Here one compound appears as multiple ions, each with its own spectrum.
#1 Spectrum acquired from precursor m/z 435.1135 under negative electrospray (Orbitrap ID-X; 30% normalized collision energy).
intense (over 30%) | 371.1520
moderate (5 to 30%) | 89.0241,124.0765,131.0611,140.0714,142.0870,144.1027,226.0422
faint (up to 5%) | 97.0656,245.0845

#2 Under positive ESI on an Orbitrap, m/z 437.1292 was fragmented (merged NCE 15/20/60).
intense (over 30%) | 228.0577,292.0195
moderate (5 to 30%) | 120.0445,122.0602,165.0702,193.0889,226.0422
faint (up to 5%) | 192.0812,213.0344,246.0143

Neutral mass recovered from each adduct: 436.1208 from 435.1135 as [M-H]-, 436.1219 from 437.1292 as [M+H]+.
Q: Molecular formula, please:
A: C21H25ClN2O4S
Q: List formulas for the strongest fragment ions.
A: from the [M-H]- precursor, 371.1520 C21H24ClN2O2-; 226.0422 C14H9ClN-; 144.1027 C7H14NO2-; 142.0870 C7H12NO2-; 131.0611 C8H7N2-
Q: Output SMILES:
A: CN1c2ccccc2C(NCCCCCCC(=O)O)c2ccc(Cl)cc2S1(=O)=O
Q: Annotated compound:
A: Tianeptine
